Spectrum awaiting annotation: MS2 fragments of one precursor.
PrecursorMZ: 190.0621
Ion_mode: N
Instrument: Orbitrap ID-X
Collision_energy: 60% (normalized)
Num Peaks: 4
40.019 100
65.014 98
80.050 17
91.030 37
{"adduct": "[M-H]-", "formula": "C9H9N3O2", "smiles": "OC(=O)c1cc(-c2ccn(C)c2)n[nH]1"}
